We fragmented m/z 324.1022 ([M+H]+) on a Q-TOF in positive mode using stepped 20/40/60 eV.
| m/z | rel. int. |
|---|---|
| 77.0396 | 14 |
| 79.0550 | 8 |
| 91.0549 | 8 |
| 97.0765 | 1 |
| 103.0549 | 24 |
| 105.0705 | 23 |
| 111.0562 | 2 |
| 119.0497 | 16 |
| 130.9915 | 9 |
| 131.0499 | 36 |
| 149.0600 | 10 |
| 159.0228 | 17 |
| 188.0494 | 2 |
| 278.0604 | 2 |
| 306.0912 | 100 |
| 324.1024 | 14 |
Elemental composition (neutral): C14H17N3O4S. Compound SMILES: CCn1nccc1S(=O)(=O)NCCc1ccc(C(=O)O)cc1.
